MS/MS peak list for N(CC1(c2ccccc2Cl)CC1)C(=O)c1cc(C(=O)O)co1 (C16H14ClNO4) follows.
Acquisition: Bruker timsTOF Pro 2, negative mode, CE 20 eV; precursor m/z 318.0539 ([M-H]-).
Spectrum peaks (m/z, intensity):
m/e  Abund
210.0929  20
238.0878  11
256.0538  2
274.0645  100
318.0549  7
CCS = 183.4
